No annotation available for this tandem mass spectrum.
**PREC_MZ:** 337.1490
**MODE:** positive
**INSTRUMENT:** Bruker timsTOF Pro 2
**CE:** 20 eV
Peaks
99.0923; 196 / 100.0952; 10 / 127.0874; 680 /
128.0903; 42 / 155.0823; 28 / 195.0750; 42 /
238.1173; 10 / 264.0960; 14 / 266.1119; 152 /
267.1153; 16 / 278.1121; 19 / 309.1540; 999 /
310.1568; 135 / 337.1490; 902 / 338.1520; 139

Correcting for [M+H]+, the parent compound comes out at 337.1490 - 1.0073 = 336.1417 Da.
53 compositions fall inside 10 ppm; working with C13H19F3N4O3 (+2.4 ppm; RDBE 5).
Product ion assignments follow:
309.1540 C12H20F3N4O2+, loss of carbon monoxide (CO)
266.1119 C10H15F3N3O2+, loss of C3H5NO
195.0750 C7H10F3N2O+, loss of C6H10N2O2
127.0874 C6H11N2O+, loss of C7H9F3N2O2
99.0923 C5H11N2+, loss of C8H9F3N2O3
Structural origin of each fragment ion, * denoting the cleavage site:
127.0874 *CN1CCN(C)C(=O)C1
The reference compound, C1C(=O)N(CC(F)(F)F)CCN1C(=O)CN1CCN(C)C(=O)C1, has the formula C13H19F3N4O3.
